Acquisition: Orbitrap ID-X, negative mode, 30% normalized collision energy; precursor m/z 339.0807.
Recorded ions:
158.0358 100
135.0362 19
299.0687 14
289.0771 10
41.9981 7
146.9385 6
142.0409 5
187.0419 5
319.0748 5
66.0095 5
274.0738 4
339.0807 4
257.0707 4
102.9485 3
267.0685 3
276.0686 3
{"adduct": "[M-H]-", "precursor_ion": "C16H9F2N6O-", "fragments": "319.0748 C16H8FN6O-, 299.0687 C16H7N6O-", "formula": "C16H10F2N6O", "smiles": "Fc1ccccc1Nc1nc2nonc2nc1Nc1ccccc1F"}
